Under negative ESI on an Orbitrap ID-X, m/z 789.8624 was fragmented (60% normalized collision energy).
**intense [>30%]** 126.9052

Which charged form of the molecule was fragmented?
[M-H]-
Give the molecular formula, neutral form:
C18H24I3N3O8
What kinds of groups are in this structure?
amide; alcohol; methoxy; benzene ring
Proposed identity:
iopromide
Candidate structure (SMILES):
OC(CO)CNC(=O)c1c(I)c(NC(=O)COC)c(I)c(C(=O)N(C)CC(O)CO)c1I
